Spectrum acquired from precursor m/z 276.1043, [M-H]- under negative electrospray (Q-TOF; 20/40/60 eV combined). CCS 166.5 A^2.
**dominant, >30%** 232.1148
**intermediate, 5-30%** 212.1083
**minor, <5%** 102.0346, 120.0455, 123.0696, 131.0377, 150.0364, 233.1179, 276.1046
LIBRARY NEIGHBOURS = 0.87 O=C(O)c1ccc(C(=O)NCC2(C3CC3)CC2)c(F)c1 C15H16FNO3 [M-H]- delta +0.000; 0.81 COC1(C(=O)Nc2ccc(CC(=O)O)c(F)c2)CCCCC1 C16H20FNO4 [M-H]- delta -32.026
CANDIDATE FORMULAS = C15H16FNO3 (+0.6 ppm), C10H19F4NOS (-2.8 ppm), C8H13F2N7O2 (+6.1 ppm), C13H13F2N5 (-8.4 ppm); 22 CHNOPSFCl formulas within 10 ppm
FORMULA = C15H16FNO3
FRAGMENTS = 232.1148 C14H15FNO-, 212.1083 C14H14NO-
NAME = 2-[4-(cyclohex-3-ene-1-amido)-2-fluorophenyl]acetic acid
SMILES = O=C(O)Cc1ccc(NC(=O)C2CC=CCC2)cc1F
